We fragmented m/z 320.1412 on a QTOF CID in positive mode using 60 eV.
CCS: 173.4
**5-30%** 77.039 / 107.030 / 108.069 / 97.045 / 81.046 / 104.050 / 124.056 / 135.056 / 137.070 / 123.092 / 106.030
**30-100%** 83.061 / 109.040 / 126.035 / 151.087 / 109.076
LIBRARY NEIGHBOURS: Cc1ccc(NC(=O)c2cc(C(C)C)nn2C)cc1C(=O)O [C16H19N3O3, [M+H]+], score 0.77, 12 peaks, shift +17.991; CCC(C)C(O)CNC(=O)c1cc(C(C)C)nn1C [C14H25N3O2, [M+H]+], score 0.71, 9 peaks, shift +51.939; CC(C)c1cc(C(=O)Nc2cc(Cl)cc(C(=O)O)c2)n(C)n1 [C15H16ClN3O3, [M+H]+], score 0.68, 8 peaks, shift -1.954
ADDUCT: [M+H]+
FORMULA: C16H18FN3O3
FRAGMENTS: 151.087 C8H11N2O+; 109.076 C6H9N2+; 109.040 C5H5N2O+; 107.030 C7H4F+; 83.061 C4H7N2+
GROUPS: carboxylic acid; amide; benzene ring; pyrazole; aryl fluoride
SMILES: CC(C)c1cc(C(=O)Nc2ccc(CC(=O)O)c(F)c2)n(C)n1
